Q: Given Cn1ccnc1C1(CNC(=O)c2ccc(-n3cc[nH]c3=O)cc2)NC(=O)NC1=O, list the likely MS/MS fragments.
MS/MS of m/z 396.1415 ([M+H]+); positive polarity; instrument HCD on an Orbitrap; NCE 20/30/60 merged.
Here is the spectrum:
# high
181.0720 187.0502
# mid
110.0712 116.0494 131.0603 159.0552 396.1414
# low
117.0573 132.0443 138.0661 177.0659
